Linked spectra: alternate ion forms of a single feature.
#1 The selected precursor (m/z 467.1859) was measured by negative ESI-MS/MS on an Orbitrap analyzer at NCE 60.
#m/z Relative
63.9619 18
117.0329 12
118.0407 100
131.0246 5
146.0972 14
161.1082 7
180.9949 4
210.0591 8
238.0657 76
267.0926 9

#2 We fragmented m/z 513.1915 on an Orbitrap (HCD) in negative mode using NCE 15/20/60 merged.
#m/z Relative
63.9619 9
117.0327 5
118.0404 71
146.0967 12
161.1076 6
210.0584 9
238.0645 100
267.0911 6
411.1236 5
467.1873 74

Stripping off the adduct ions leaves 468.1932 from 467.1859 as [M-H]-; 468.1933 from 513.1915 as [M+HCOO]-.
formula	C23H28N6O3S
fragments	from the [M+HCOO]- precursor, 238.0645 C10H12N3O2S-; 161.1076 C10H13N2-; 146.0967 C10H12N-; 118.0404 C6H4N3-; 63.9619 O2S-
smiles	CCC(C)n1nnc2cc(S(=O)(=O)N(C)CC(=O)NCCc3c[nH]c4ccccc34)ccc21
